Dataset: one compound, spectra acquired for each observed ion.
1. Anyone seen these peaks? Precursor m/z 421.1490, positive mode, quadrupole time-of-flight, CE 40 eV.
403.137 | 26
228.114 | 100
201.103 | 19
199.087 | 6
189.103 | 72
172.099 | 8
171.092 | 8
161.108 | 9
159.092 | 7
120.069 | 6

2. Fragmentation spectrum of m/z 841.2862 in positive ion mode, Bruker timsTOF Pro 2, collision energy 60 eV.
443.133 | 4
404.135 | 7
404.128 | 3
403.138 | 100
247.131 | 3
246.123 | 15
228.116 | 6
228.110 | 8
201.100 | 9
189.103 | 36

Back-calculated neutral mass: 420.1417 from 421.1490 as [M+H]+; 420.1395 from 841.2862 as [2M+H]+.
1. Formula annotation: C20H19F3N4O3
2. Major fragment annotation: from the [2M+H]+ precursor, 403.138 C20H18F3N4O2+; 246.123 C13H16N3O2+; 189.103 C11H13N2O+
3. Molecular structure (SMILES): N(CC(=O)Nc1ccc(F)c(F)c1F)C(=O)CNc1ccccc1N1CCCC1=O
